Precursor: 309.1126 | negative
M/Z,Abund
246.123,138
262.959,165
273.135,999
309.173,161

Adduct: [M-H]-
Candidate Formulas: C14H19ClN4O2 (+0.7 ppm), C20H19FS (+2.3 ppm), C10H17F3N6S (+3.6 ppm); 22 CHNOPSFCl formulas within 5 ppm
Formula: C14H19ClN4O2
Fragments: 273.135 C14H17N4O2-
Neutral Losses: ClH (hydrogen chloride) to 273.135
Class: Benzenoids > Benzene and substituted derivatives > Benzoic acids and derivatives
Smiles: NC(=O)C(CCCN=C(N)CCl)NC(=O)c1ccccc1
Name: Cl-amidine
Instrument: Orbitrap ID-X
Collision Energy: NCE 20
